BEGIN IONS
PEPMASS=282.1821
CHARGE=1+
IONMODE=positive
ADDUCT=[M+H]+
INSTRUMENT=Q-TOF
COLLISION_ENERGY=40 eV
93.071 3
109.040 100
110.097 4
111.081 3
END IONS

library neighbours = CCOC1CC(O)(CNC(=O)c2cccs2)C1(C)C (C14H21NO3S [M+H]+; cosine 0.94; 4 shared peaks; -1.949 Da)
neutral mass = 281.1739
candidate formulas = C14H23N3O3 (+3.1 ppm), C12H25F2N3S (+3.9 ppm), C12H20FN7 (-5.7 ppm), C9H24ClN7O (+6.2 ppm); 12 CHNOPSFCl formulas within 10 ppm
formula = C14H23N3O3
fragments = 111.081 C7H11O+, 110.097 C7H12N+, 109.040 C5H5N2O+
smiles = CCOC1CC(O)(CNC(=O)c2cnn(C)c2)C1(C)C
name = N-[(3-ethoxy-1-hydroxy-2,2-dimethylcyclobutyl)methyl]-1-methyl-1H-pyrazole-4-carboxamide
